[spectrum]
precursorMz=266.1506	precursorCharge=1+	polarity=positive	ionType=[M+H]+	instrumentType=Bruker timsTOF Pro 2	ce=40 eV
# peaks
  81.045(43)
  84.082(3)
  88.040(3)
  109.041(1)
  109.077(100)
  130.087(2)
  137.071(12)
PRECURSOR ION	C13H20N3O3+
FORMULA	C13H19N3O3
RDBE	6
NAME	2-[N-cyclobutyl-2-(1-ethyl-1H-pyrazol-3-yl)acetamido]acetic acid
SMILES	CCn1ccc(CC(=O)N(CC(=O)O)C2CCC2)n1
